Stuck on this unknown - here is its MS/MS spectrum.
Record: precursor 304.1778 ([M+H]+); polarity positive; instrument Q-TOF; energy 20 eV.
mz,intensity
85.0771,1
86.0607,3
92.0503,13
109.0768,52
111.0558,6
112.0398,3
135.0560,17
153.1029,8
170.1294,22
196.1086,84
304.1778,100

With [M+H]+ as the ion type, we get M = 304.1778 - 1.0073 = 303.1705.
Searched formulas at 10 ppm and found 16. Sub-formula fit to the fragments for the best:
C12H22FN5O3 -0.5 ppm, 100%
C13H26N3O3P -2.2 ppm, 92%
C15H21N5O2 +3.3 ppm, 100%
C10H22ClN9 +6.1 ppm, 100%
C12H25N5O2S -7.8 ppm, 92%
Coverage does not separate C15H21N5O2 from C10H22ClN9; the formula is C15H21N5O2 (+3.3 ppm, RDBE 8).
Given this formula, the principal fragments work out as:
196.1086 C9H14N3O2+, loss of C6H8N2
170.1294 C8H16N3O+, loss of C7H6N2O
153.1029 C8H13N2O+, loss of C7H9N3O
135.0560 C7H7N2O+, loss of C8H15N3O
111.0558 C5H7N2O+, loss of C10H15N3O
109.0768 C6H9N2+, loss of C9H13N3O2
92.0503 C6H6N+, loss of C9H16N4O2
Substructure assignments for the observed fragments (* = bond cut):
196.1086 *C(=O)NCCCc1nc(C(C)C)no1
170.1294 *NCCCc1nc(C(C)C)no1
153.1029 *CCCc1nc(C(C)C)no1
135.0560 *C(=O)NCc1cccnc1
The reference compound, CC(C)c1noc(CCCNC(=O)NCc2cccnc2)n1, has the formula C15H21N5O2.
